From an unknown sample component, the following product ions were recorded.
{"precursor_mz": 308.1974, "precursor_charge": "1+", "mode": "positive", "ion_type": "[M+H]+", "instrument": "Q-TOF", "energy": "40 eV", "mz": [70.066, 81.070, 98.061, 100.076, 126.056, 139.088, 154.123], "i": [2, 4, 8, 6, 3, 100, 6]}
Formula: C16H25N3O3
Name: 2-[(3,5-dimethyl-1,2-oxazol-4-yl)(methyl)amino]-1-(octahydro-2H-1,4-benzoxazin-4-yl)ethan-1-one
Smiles: C(C(=O)N1CCOC2CCCCC21)N(C)c1c(C)noc1C
